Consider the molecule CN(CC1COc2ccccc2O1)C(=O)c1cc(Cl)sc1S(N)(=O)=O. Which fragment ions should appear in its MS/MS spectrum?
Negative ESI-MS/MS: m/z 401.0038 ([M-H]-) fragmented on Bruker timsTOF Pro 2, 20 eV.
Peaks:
Minor, <5%: 199.9947 [C8H7ClNOS-],233.9463 [C7H5ClNO2S2-]
Moderate, 5-30%: 109.0288 [C6H5O2-],173.9785 [C6H5ClNOS-],197.9686,221.9090 [C5HClNO3S2-],237.9397 [C6H5ClNO3S2-],252.9510 [C6H6ClN2O3S2-],290.9662 [C9H8ClN2O3S2-]
Major, >30%: 401.0043 [C15H14ClN2O5S2-]
CCS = 196.2
